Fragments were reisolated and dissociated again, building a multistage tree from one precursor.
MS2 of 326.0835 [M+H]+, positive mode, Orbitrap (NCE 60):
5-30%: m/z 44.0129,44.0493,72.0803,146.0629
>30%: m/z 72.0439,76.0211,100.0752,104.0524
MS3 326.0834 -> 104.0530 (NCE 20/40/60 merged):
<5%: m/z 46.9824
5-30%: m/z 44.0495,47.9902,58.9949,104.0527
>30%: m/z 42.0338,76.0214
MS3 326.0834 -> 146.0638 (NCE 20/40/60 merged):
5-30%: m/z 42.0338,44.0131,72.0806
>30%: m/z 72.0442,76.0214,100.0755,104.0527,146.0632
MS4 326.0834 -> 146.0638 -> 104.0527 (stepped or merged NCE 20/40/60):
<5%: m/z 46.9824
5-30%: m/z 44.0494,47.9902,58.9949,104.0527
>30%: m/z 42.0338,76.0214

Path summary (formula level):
C13H17ClN5OS+ -(C9H7ClN4O)-> C4H10NS+
C13H17ClN5OS+ -(C7H5ClN4)-> C6H12NOS+ -(C2H2O)-> C4H10NS+
1. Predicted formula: C13H16ClN5OS
2. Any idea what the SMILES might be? CCN(CC)C(=O)CSc1nnnn1-c1ccc(Cl)cc1
3. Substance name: 2-{[1-(4-chlorophenyl)-1H-tetraazol-5-yl]sulfanyl}-N,N-diethylacetamide
